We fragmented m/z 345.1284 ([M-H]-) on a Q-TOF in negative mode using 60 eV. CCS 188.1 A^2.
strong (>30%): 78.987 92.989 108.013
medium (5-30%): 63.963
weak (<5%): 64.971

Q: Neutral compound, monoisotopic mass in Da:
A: 346.1351
Q: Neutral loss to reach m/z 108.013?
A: C16H15NO
Q: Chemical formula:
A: C18H22N2O3S
Q: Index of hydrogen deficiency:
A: 9
Q: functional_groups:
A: amide, sulfonamide, benzene ring
Q: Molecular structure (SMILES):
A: c1ccccc1-c1ccc(CC(C)NC(=O)CS(=O)(=O)NC)cc1
